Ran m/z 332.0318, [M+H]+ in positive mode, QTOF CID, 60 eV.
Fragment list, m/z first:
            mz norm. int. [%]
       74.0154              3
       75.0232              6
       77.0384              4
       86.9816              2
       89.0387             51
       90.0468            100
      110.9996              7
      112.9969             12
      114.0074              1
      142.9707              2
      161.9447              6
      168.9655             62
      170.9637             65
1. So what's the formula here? C13H18BrNO2S
2. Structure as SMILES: CC(C)CNC(=O)CS(=O)Cc1ccc(Br)cc1
